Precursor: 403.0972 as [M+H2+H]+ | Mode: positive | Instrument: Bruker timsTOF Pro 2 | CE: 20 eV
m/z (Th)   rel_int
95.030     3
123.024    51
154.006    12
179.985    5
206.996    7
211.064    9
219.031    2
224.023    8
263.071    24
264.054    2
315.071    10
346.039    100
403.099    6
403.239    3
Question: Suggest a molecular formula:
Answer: C19H14ClFN4O3
Question: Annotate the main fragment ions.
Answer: 346.039 C16H10ClFN3O3+, 154.006 C7H5ClNO+
Question: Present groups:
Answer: amide, benzene ring, aryl fluoride, aryl chloride
Question: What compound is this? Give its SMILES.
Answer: O=C(Nc1ccc(Cl)c(C(=O)NC2CC2)c1)c1noc(-c2cccc(F)c2)n1
